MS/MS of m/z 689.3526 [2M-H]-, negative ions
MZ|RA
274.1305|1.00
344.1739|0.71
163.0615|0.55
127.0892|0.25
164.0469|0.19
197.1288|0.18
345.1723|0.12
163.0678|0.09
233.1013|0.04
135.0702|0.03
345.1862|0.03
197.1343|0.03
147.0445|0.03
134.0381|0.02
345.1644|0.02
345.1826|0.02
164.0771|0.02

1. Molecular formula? C17H23N5O3
2. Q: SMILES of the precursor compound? CCCC(=O)N1CCCCC1C(=O)NCc1nc(-c2ccco2)n[nH]1
3. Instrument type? Bruker timsTOF Pro 2
4. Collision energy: 60 eV
5. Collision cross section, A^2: 260.5
